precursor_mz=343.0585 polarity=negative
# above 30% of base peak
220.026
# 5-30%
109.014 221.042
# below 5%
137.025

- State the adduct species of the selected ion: [M-H]-
- Which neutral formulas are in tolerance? C17H16N2O2S2 (+1.3 ppm), C12H17ClF3N2O2P (-3.1 ppm), C12H8F4N6O2 (+3.7 ppm); 117 CHNOPSFCl formulas within 10 ppm
- What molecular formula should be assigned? C17H16N2O2S2
- Report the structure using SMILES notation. O=C(NCc1ccco1)c1c(-n2cccc2)sc2c1CCSC2
- Instrument: Bruker timsTOF Pro 2
- Which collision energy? stepped 20/40/60 eV
- Collision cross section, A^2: 181.8
